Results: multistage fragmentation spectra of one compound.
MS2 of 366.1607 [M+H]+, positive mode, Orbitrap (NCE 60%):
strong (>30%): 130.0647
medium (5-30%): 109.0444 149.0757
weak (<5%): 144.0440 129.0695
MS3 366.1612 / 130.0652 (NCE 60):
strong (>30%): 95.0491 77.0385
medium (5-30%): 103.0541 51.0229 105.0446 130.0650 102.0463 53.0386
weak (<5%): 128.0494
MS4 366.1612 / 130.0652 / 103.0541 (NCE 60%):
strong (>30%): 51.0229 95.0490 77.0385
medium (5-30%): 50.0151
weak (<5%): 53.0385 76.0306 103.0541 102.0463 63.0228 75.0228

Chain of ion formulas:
C21H21FN3O2+, minus C12H13FN2O2 gives C9H8N+, minus CHN gives C8H7+
Formula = C21H20FN3O2
Name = 1-{2-[2-(4-fluorophenyl)pyrrolidin-1-yl]-2-oxoethyl}-1H-indole-3-carboxamide
Smiles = c1(C(N)=O)cn(CC(=O)N2CCCC2c2ccc(F)cc2)c2ccccc12
